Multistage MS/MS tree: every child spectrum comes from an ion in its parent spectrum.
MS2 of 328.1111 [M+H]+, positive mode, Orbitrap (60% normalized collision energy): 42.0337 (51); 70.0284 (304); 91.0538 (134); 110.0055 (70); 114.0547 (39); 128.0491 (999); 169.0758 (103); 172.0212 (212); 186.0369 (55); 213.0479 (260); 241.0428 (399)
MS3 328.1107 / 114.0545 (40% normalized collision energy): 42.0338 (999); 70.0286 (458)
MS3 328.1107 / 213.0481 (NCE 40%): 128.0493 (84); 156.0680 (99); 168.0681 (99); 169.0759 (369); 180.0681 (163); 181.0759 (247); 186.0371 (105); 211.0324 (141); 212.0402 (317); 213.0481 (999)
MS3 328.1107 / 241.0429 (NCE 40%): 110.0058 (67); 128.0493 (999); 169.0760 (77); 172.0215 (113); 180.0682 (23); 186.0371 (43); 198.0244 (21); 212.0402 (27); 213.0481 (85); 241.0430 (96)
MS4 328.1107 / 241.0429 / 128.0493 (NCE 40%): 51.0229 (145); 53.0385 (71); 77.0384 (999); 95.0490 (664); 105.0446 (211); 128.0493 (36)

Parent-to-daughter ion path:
C17H18N3O2S+, minus C12H10N2S gives C5H8NO2+
C17H18N3O2S+, minus C5H9NO2 gives C12H9N2S+
C17H18N3O2S+, minus C4H9NO gives C13H9N2OS+
{"formula": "C17H17N3O2S", "smiles": "c1(-n2nc(C)c3cc(C(=O)N4CCOCC4)sc32)ccccc1"}
